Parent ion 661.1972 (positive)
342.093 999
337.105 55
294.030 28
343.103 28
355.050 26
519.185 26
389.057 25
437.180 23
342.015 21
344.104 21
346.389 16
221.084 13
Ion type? [2M+Na]+. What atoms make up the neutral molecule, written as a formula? C17H18FNO2S. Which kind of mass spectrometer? Bruker timsTOF Pro 2. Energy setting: 40 eV. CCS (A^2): 239.9.
